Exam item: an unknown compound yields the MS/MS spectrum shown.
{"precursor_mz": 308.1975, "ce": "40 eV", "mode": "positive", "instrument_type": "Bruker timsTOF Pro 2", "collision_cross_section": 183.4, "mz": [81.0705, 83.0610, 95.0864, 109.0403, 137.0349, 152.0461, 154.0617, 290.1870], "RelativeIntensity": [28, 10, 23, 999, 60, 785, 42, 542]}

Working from [M+H]+: M = 308.1975 - 1.0073 = 307.1902 Da.
14 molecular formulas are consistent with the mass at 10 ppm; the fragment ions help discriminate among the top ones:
C16H25N3O3 +2.1 ppm, 100%
C14H30NO4P -3.3 ppm, 100%
C15H30ClNO3 -3.9 ppm, 98%
C11H26ClN7O +4.8 ppm, 60%
C14H22FN7 -6.0 ppm, 43%
Tied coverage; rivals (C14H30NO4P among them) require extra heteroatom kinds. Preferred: C16H25N3O3, +2.1 ppm, RDBE 6.
MS2 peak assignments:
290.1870 C16H24N3O2+, loss of water (H2O)
154.0617 C6H8N3O2+, loss of C10H18O
152.0461 C6H6N3O2+, loss of C10H20O
137.0349 C6H5N2O2+, loss of C10H21NO
109.0403 C5H5N2O+, loss of C11H21NO2
Fragment-to-structure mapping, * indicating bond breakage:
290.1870 *C(=O)c1cc(C(=O)NC2CCCC2CCC(C)C)n(C)n1
154.0617 *NC(=O)c1cc(C(*)=O)nn1C
152.0461 *NC(=O)c1cc(C(*)=O)nn1C
137.0349 *C(=O)c1cc(C(*)=O)n(C)n1
Record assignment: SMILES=CC(C)CCC1CCCC1NC(=O)c1cc(C(=O)O)nn1C; formula=C16H25N3O3
